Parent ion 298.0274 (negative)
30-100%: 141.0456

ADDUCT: [M-H]-
CANDIDATE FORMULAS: C12H8F3N3OS (+2.2 ppm), C11H10ClF4NO2 (+3.5 ppm), C7H14F4NO3PS (-7.1 ppm), C12H6ClN7O (+8.2 ppm), C12H14ClN3S2 (+9.7 ppm); 58 CHNOPSFCl formulas within 10 ppm
FORMULA: C12H8F3N3OS
GROUPS: thioether, benzene ring, indole, trifluoromethyl
SMILES: C(Sc1nnc(-c2c[nH]c3ccccc23)o1)C(F)(F)F
INSTRUMENT: Bruker timsTOF Pro 2
COLLISION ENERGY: 60 eV
CCS: 161.2
